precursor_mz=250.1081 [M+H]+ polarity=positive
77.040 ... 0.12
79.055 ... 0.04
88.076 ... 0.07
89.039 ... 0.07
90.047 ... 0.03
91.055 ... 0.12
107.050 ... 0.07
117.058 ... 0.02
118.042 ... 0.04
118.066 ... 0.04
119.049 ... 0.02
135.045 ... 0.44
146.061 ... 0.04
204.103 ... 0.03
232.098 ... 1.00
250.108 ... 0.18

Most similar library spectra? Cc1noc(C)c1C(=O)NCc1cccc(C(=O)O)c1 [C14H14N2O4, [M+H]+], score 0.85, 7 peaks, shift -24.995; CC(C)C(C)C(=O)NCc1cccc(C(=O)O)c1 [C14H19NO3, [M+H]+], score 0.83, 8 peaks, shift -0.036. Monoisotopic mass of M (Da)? 249.1001. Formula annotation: C13H15NO4. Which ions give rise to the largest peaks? 232.098 C13H14NO3+, 135.045 C8H7O2+, 91.055 C7H7+, 89.039 C7H5+, 77.040 C6H5+. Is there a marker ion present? 91.055 = benzyl/tropylium; 77.040 = phenyl. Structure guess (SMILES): COC1CN(C(=O)Cc2cccc(C(=O)O)c2)C1. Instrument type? Bruker timsTOF Pro 2. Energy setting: stepped 20/40/60 eV. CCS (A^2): 217.9.
